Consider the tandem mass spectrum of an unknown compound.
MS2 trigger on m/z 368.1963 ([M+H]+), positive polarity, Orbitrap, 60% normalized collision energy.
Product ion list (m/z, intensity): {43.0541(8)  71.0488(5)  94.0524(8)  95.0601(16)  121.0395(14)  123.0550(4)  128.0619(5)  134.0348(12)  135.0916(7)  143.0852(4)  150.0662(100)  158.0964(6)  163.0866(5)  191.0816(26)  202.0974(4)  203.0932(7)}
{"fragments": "191.0816 C10H11N2O2+; 150.0662 C7H8N3O+; 95.0601 C5H7N2+", "formula": "C21H25N3O3", "groups": "amide; alcohol; benzene ring; pyridine; piperidine", "smiles": "c1cnc(NC(=O)C(C)C)cc1C(=O)N1CCC(O)(c2ccccc2)CC1"}
